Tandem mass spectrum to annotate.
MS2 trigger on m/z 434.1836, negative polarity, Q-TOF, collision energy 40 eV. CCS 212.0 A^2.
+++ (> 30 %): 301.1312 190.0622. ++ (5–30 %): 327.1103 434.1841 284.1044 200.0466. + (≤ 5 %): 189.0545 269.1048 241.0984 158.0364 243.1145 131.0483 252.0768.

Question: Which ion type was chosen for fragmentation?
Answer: [M-H]-
Question: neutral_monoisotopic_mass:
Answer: 435.1907
Question: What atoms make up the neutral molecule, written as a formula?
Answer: C23H25N5O4
Question: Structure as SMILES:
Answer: COC(=O)c1n[nH]c2ccc(NC(=O)C3(NC(=O)NCc4ccccc4)CCCC3)cc12
Question: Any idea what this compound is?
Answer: methyl 5-{1-[(benzylcarbamoyl)amino]cyclopentaneamido}-1H-indazole-3-carboxylate
